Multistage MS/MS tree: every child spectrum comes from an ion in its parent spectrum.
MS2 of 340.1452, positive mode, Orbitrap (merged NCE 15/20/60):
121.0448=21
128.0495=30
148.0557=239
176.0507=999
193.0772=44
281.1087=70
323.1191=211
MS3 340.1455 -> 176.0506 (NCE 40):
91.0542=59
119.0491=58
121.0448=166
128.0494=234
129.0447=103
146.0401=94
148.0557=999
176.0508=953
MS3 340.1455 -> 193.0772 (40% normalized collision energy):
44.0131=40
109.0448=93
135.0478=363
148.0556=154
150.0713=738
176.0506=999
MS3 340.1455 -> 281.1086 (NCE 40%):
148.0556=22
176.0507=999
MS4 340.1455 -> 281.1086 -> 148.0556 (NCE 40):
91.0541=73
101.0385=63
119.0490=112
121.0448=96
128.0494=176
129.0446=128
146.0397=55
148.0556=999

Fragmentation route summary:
C19H19FN3O2+ -(C9H12N2O)-> C10H7FNO+
C19H19FN3O2+ -(C9H9NO)-> C10H10FN2O+
C19H19FN3O2+ -(C2H5NO)-> C17H14FN2O+ -(C8H7NO)-> C9H7FN+
Ionization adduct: [M+H]+
What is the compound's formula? C19H18FN3O2
Output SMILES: NC(=O)CC(NC(=O)c1cn(C)c2ccc(F)cc12)c1ccccc1
